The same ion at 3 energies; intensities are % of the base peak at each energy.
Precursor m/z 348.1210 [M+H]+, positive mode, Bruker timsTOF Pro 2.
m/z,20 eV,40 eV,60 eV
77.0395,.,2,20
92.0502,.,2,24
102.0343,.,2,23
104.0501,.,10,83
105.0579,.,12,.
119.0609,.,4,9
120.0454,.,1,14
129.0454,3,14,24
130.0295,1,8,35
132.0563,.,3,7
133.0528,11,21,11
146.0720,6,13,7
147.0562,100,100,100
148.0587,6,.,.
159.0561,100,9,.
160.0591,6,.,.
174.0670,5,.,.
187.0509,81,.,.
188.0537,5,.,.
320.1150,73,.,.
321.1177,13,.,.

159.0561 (C9H7N2O+) is most intense at low collision energy but is overtaken by 147.0562 (C8H7N2O+) at high collision energy.
{"fragments": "187.0509 C10H7N2O2+, 159.0561 C9H7N2O+, 147.0562 C8H7N2O+, 130.0295 C8H4NO+, 129.0454 C8H5N2+, 120.0454 C7H6NO+, 105.0579 C7H7N+, 104.0501 C7H6N+", "formula": "C17H13N7O2", "smiles": "c1cccc2c(=O)n(CC(=O)Nc3ccc(-n4cnnn4)cc3)cnc12", "name": "2-(4-oxo-3,4-dihydroquinazolin-3-yl)-N-[4-(1H-1,2,3,4-tetrazol-1-yl)phenyl]acetamide"}
